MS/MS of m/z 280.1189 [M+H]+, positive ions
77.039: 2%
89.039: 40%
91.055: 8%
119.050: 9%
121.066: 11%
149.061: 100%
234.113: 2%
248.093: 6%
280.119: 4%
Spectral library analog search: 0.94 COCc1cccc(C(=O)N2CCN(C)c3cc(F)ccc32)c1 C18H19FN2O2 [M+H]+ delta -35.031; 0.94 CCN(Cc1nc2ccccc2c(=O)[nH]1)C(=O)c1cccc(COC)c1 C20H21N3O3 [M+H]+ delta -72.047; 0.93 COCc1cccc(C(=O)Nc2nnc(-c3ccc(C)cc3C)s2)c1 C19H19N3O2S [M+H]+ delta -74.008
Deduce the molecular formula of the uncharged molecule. C14H17NO5
functional_groups: carboxylic acid; amide; methoxy; benzene ring; morpholine
Name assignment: 4-[3-(methoxymethyl)benzoyl]morpholine-2-carboxylic acid
Elucidated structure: COCc1cccc(C(=O)N2CCOC(C(=O)O)C2)c1
Instrument: Bruker timsTOF Pro 2
Which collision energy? 20/40/60 eV combined
CCS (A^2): 162.4
